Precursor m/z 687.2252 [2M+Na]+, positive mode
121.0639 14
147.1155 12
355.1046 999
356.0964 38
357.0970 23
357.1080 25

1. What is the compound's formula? C15H19F3N2OS
2. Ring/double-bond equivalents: 6
3. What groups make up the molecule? amide, thioether, pyridine, trifluoromethyl
4. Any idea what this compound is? N-cycloheptyl-2-{[5-(trifluoromethyl)pyridin-2-yl]sulfanyl}acetamide
5. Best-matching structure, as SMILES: FC(F)(F)c1ccc(SCC(=O)NC2CCCCCC2)nc1
6. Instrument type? Bruker timsTOF Pro 2
7. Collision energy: 60 eV
8. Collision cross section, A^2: 254.4
